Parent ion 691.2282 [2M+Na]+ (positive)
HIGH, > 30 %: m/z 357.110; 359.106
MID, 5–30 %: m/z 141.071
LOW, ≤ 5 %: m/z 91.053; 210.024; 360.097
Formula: C16H19ClN4O2
Smiles: CC(=O)N1CCC(C)(C(=O)Nc2nc3cccc(Cl)c3n2C)C1
Instrument: Bruker timsTOF Pro 2
Collision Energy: 60 eV
Ccs: 263.6
